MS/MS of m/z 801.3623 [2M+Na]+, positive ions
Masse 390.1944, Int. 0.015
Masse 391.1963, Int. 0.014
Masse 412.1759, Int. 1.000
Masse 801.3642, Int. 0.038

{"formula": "C19H24FN5O3", "instrument": "Bruker timsTOF Pro 2", "collision_energy": "20 eV", "ccs": "269.7"}
